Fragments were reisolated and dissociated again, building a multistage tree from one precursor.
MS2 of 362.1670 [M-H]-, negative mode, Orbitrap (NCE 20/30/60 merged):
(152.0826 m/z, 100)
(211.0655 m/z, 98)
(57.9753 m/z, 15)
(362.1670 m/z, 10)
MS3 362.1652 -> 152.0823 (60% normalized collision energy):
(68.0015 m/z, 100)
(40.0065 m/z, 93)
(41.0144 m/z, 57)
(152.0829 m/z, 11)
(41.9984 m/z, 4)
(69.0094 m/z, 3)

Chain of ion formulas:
C17H24N5O2S- -(C10H14N2OS)-> C7H10N3O-
What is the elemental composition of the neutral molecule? C17H25N5O2S
Give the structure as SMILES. O=C(Nc1nncs1)C1CCN(C(=O)NCC2CC3CCC2C3)CC1
